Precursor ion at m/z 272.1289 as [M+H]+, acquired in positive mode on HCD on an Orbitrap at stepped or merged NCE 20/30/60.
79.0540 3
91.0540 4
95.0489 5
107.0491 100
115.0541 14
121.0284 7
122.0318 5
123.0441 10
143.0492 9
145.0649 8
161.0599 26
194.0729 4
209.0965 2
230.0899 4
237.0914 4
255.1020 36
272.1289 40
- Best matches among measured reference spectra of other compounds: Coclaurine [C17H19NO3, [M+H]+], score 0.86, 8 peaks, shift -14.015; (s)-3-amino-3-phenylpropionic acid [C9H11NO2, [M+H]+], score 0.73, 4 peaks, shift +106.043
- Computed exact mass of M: 271.1208
- Give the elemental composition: C16H17NO3
- PRECURSOR_FORMULA: C16H18NO3+
- Determine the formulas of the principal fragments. 255.1020 C16H15O3+, 161.0599 C10H9O2+, 107.0491 C7H7O+
- Class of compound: Isoquinolines and derivatives / Benzylisoquinolines
- Functional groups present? phenol; secondary amine; benzene ring
- Compound: Norcoclaurine
- 2D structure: c1(O)ccc(CC2NCCc3cc(O)c(O)cc32)cc1
- Taxonomic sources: Gnetum parvifolium, Nelumbo nucifera, Gnetum montanum and 4 more
